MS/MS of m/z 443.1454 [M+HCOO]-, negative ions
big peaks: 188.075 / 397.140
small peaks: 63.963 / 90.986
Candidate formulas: C19H24F2N2O3S (-0.9 ppm), C19H27O7P (-5.6 ppm), C18H32Cl2O3S (+5.7 ppm), C16H28FO8P (-8.5 ppm), C16H28F2N2O3S2 (-9.4 ppm); 144 CHNOPSFCl formulas within 10 ppm
Elemental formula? C19H24F2N2O3S
Composition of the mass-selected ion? C20H25F2N2O5S-
SMILES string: O=C(NC1CCCc2c(F)cc(F)cc21)N1CCC2(CCC2)S(=O)(=O)CC1
Instrument: Bruker timsTOF Pro 2
Collision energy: 20/40/60 eV combined
Collision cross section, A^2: 196.1
